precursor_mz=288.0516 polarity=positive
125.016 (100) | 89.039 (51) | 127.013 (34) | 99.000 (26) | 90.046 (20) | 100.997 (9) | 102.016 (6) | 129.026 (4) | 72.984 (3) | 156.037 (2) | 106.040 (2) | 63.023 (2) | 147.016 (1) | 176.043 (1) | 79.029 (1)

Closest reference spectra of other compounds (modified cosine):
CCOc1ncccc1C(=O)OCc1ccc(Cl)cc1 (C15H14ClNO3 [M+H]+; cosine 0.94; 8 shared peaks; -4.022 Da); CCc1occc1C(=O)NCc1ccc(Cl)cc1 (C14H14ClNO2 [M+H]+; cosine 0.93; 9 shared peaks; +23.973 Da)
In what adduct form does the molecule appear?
[M+H]+
What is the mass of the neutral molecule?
287.0437
Formulas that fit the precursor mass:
C7H7ClFN9O (-1.0 ppm), C9H10ClF4N3O (-1.8 ppm), C12H9ClF3N3 (+2.1 ppm), C8H11F2NO8 (-3.3 ppm); 44 CHNOPSFCl formulas within 10 ppm
Which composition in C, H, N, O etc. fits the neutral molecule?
C12H9ClF3N3
Informative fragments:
125.016 = chlorobenzyl
Compound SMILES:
c1ccc(CNc2nccc(C(F)(F)F)n2)c(Cl)c1
Instrument:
Bruker timsTOF Pro 2
Which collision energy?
60 eV
Collision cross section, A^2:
156.5
